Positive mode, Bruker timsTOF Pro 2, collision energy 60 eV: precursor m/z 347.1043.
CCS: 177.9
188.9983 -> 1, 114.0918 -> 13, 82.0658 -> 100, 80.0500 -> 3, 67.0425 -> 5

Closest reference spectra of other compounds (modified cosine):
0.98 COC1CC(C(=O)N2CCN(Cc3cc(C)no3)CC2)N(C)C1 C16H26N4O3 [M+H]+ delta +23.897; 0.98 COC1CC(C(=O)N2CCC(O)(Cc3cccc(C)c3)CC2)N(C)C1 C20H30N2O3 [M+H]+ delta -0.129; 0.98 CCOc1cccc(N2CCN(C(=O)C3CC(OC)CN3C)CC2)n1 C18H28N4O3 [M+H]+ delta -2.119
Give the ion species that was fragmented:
[M+H]+
Chemical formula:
C14H20Cl2N4O2
Elemental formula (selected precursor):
C14H21Cl2N4O2+
Report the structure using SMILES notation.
COC1CC(C(=O)NCCNc2ncc(Cl)cc2Cl)N(C)C1
